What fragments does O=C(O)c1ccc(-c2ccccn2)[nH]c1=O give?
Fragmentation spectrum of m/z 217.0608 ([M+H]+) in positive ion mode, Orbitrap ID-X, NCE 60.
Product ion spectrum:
89.0385 : 7.4
116.0495 : 100.0
134.0601 : 18.9
142.0527 : 8.5 = C9H6N2+
143.0605 : 16.5 = C9H7N2+
155.0604 : 2.3 = C10H7N2+
171.0555 : 10.2 = C10H7N2O+
217.0611 : 5.6 = C11H9N2O3+
